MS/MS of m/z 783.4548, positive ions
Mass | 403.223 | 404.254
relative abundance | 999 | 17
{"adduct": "[2M+Na]+", "formula": "C21H28N6O", "instrument": "Bruker timsTOF Pro 2", "collision_energy": "20 eV", "ccs": "286.2"}
